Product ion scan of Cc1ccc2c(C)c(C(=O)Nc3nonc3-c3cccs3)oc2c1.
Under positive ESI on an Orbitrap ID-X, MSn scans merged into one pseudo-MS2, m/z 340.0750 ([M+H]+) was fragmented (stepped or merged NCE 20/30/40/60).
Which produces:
Tall (> 30 %): 91.0541 / 115.0541 [C9H7+] / 117.0698 [C9H9+] / 173.0597 [C11H9O2+]. Medium (5–30 %): 119.0854 [C9H11+] / 147.0803 [C10H11O+] / 215.0815 / 310.0769 / 340.0745 [C17H14N3O3S+]. Short (≤ 5 %): 89.0385 / 116.0619 [C9H8+] / 172.0758 [C11H10NO+].
